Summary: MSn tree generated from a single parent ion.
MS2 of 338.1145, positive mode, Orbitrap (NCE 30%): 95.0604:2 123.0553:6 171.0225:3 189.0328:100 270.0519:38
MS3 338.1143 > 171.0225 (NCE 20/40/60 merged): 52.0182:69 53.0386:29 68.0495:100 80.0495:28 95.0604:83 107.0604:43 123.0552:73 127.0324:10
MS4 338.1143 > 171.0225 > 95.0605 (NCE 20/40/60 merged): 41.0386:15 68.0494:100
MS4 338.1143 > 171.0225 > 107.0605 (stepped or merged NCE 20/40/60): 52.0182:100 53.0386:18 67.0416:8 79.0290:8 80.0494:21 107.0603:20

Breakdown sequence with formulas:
C13H19F3N3O2S+ -(C7H12F3N)-> C6H7N2O2S+ -(CO2S)-> C5H7N2+
C13H19F3N3O2S+ -(C7H12F3N)-> C6H7N2O2S+ -(O2S)-> C6H7N2+
{"adduct": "[M+H]+", "formula": "C13H18F3N3O2S", "smiles": "O=S(=O)(c1cnc2n1CCC2)N(CC(F)(F)F)C1CCCC1"}
